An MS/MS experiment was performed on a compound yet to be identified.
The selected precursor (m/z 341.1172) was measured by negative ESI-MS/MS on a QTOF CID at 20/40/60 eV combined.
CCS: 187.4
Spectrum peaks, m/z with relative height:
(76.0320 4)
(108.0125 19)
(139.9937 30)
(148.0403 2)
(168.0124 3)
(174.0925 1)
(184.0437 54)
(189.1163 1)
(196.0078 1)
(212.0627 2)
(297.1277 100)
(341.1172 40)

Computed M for [M-H]-: 341.1172 + 1.0073 = 342.1245
Considering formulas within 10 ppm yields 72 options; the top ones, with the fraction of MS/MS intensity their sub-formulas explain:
C13H24F2N2O2S2 -0.7 ppm, 96%
C10H23ClN6O3S +1.1 ppm, 98%
C15H22N2O5S -1.4 ppm, 100%
C9H23N6O4PS +1.7 ppm, 99%
C13H16F2N6O3 -2.1 ppm, 85%
C15H22N2O5S explains the most fragment signal, so it is taken as the formula (-1.4 ppm, 6 rings plus double bonds).
Fragment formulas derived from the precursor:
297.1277 C14H21N2O3S-, loss of carbon dioxide (CO2)
184.0437 C8H10NO2S-, loss of C7H11NO3
139.9937 C6H4O2S-, loss of C9H17N2O3
108.0125 C2H6NO2S-, loss of C13H15NO3
76.0320 C6H4-, loss of C9H17N2O5S
Matched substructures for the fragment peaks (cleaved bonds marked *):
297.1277 *C(NC(=O)c1ccc(S(=O)(=O)N(C)C)cc1)C(C)(C)C
184.0437 *c1ccc(S(=O)(=O)N(C)C)cc1
139.9937 *c1ccc(S(*)(=O)=O)cc1
108.0125 *S(=O)(=O)N(C)C
Spectrum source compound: CN(C)S(=O)(=O)c1ccc(C(=O)NC(C(=O)O)C(C)(C)C)cc1, C15H22N2O5S.
